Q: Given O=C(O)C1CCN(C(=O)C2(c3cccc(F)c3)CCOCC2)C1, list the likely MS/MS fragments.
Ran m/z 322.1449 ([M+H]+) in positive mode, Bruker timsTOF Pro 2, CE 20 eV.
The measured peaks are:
strong (>30%): 179.087 [C11H12FO+] 322.145 [C17H21FNO4+]
medium (5-30%): 116.071 [C5H10NO2+] 161.077 [C11H10F+]
weak (<5%): 109.045 [C7H6F+] 135.061 [C9H8F+] 149.077 [C10H10F+]
Ion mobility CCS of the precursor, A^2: 166.3
